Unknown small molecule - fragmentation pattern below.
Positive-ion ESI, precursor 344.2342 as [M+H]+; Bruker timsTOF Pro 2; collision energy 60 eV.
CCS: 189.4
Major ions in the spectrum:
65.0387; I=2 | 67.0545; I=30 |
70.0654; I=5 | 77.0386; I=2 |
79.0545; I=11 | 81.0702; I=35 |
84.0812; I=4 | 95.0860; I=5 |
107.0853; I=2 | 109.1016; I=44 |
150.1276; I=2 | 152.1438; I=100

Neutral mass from [M+H]+: 344.2342 - 1.0073 = 343.2269 Da.
Entry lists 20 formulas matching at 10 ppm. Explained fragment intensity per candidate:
C13H29N9S +0.8 ppm, 100%
C20H29N3O2 +2.8 ppm, 100%
C25H29N -9.0 ppm, 100%
NOTE: C20H29N3O2 and C25H29N tie on coverage -> reporting C20H29N3O2 (+2.8 ppm, RDBE 8)
Fragment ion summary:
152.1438 C10H18N+, loss of C10H12N2O2
109.1016 C8H13+, loss of C12H17N3O2
95.0860 C7H11+, loss of C13H19N3O2
84.0812 C5H10N+, loss of C15H20N2O2
81.0702 C6H9+, loss of C14H21N3O2
79.0545 C6H7+, loss of C14H23N3O2
70.0654 C4H8N+, loss of C16H22N2O2; pyrrolinium (proline/pyrrolidine immonium)
67.0545 C5H7+, loss of C15H23N3O2
Which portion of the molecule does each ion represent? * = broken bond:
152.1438 *CN1CCC2(CCCCC2)C1
81.0702 *C1(*)CCCCC1
67.0545 *CCCCC*
Result: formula C20H29N3O2, SMILES CN(C)C(=O)c1cccc(NC(=O)CN2CCC3(CCCCC3)C2)c1
